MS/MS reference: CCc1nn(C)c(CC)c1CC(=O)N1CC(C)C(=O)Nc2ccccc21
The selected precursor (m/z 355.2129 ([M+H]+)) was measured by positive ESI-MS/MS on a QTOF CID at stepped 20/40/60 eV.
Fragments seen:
121.077: 3.2
123.092: 11.8
135.092: 3.0
136.100: 4.5
151.124: 100.0
179.119: 5.5
355.214: 59.7
Collision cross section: 187.8
